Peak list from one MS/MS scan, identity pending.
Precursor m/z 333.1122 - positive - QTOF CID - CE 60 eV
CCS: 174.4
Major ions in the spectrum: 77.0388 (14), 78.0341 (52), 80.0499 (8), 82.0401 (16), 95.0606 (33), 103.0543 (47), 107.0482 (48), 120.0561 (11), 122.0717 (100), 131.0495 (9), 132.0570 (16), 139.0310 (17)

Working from [M+H]+: M = 333.1122 - 1.0073 = 332.1049 Da.
With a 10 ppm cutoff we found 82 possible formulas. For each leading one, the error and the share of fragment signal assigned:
C9H17ClN10S +0.7 ppm, 100%
C12H10F2N10 -2.6 ppm, 100%
C16H17ClN4O2 +2.8 ppm, 100%
C22H12N4 -3.8 ppm, 100%
Fragment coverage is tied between C16H17ClN4O2 and C22H12N4; the assignment is C16H17ClN4O2 (+2.8 ppm, RDBE 10).
With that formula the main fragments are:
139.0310 C8H8Cl+, loss of C8H10N4O2
131.0495 C9H7O+, loss of C7H11ClN4O
122.0717 C6H8N3+, loss of C10H10ClNO2
120.0561 C6H6N3+, loss of C10H12ClNO2
107.0482 C7H7O+, loss of C9H11ClN4O
103.0543 C8H7+, loss of C8H11ClN4O2
82.0401 C3H4N3+, loss of C13H14ClNO2
78.0341 C5H4N+, loss of C11H14ClN3O2
77.0388 C6H5+, loss of C10H13ClN4O2; phenyl
Our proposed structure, O=C(NC1(c2nnc[nH]2)CCC1)C1COc2ccc(Cl)cc2C1, matches the formula C16H17ClN4O2.
